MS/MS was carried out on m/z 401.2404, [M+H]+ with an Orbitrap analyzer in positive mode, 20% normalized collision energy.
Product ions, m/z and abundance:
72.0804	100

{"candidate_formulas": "C19H28N8O2 (-1.0 ppm), C22H35F2O2P (-2.9 ppm), C16H34F2N4O3S (+2.9 ppm), C21H37ClN2OS (+4.0 ppm), C27H29FN2 (+4.1 ppm); 30 CHNOPSFCl formulas within 5 ppm", "formula": "C19H28N8O2", "smiles": "CCCCNc1nc(N)c2[nH]c(=O)n(Cc3ccc(OCCN(C)C)nc3)c2n1"}
